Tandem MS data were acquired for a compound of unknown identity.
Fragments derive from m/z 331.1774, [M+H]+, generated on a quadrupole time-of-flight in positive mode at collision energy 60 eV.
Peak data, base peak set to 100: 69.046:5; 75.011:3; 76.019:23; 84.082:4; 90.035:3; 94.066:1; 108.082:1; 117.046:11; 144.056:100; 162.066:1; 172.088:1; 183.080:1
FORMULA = C17H22N4O3
SMILES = COCC1CN(C(=O)c2cc(-n3cccn3)ccn2)CC(C)(C)O1
NAME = 6-(methoxymethyl)-2,2-dimethyl-4-[4-(1H-pyrazol-1-yl)pyridine-2-carbonyl]morpholine
